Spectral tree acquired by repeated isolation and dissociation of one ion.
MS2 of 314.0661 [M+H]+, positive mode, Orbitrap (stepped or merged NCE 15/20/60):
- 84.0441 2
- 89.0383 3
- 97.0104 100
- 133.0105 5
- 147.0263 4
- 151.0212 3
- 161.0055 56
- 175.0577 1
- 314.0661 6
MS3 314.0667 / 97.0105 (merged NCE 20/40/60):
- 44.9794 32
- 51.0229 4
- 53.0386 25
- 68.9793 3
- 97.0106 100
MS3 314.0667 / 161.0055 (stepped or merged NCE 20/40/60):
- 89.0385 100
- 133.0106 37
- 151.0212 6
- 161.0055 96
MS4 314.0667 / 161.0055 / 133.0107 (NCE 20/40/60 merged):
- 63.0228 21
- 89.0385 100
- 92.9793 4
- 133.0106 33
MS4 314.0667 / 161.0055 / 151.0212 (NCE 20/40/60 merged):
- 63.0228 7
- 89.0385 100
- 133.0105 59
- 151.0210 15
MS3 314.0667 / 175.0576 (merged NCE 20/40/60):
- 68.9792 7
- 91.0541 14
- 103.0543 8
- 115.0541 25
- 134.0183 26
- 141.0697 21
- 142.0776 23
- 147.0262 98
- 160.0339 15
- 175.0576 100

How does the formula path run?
C17H16NOS2+, minus C12H11NOS gives C5H5S+
C17H16NOS2+, minus C8H11NS gives C9H5OS+, minus CO gives C8H5S+
1. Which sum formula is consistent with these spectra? C17H15NOS2
2. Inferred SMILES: O=C(c1cc2ccccc2s1)N(Cc1ccsc1)C1CC1
